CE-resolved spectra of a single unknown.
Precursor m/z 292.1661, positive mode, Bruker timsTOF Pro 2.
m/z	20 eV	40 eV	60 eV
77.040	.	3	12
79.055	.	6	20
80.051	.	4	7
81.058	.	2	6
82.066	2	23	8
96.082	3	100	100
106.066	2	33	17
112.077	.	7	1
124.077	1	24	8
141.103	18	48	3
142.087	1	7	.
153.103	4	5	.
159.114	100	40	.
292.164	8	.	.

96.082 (C6H10N+) becomes the base peak at high energy, while 159.114 (C7H15N2O2+) holds that role at low energy.
Adduct: [M+H]+
Fragments: 159.114 C7H15N2O2+, 141.103 C7H13N2O+, 124.077 C7H10NO+, 106.066 C7H8N+, 96.082 C6H10N+, 82.066 C5H8N+, 79.055 C6H7+, 77.040 C6H5+
Formula: C15H21N3O3
Smiles: NC(=O)CC1(O)CCCN(C(=O)c2[nH]ccc2C2CC2)C1
Name: 2-[1-(3-cyclopropyl-1H-pyrrole-2-carbonyl)-3-hydroxypiperidin-3-yl]acetamide
